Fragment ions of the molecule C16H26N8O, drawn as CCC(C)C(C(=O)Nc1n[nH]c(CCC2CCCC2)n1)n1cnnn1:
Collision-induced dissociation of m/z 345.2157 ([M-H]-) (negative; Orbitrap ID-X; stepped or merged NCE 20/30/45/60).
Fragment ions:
179.129 100 C9H15N4-
345.215 90 C16H25N8O-
317.209 37
205.108 15 C10H13N4O-
260.138 11
247.192 8 C14H23N4-
96.043 8 C3H4N4-
275.187 7 C15H23N4O-
109.076 6
178.121 5 C9H14N4-
290.198 4
204.125 3
